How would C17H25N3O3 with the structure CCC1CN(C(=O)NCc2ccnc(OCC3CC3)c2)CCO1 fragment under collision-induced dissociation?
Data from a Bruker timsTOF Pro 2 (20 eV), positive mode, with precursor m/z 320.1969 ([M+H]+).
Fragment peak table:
266.151:100[C13H20N3O3+] 320.198:24[C17H26N3O3+] 116.108:14[C6H14NO+] 151.051:6[C7H7N2O2+] 205.098:4[C11H13N2O2+]
